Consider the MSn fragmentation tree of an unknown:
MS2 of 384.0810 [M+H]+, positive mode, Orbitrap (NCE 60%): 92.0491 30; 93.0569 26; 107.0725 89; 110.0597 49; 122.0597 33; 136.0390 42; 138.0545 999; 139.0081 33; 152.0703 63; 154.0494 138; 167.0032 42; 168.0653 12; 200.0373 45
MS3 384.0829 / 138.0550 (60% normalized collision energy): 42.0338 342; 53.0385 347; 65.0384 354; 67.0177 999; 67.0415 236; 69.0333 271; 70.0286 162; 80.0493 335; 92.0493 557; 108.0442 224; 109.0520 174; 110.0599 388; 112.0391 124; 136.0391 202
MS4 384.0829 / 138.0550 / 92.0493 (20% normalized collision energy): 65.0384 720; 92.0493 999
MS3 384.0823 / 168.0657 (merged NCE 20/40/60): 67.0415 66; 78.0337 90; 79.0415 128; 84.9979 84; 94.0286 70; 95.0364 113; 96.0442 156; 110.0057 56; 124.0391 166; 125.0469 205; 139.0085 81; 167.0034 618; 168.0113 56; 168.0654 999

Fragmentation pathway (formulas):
C16H16F2N3O4S+, minus C9H8F2N2O2S gives C7H8NO2+, minus CH2O2 gives C6H6N+
Anyone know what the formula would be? C16H15F2N3O4S. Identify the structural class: Sulfinylbenzimidazoles. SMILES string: COc1ccnc(C[S+]([O-])c2nc3ccc(OC(F)F)cc3[nH]2)c1OC. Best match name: pantoprazole.
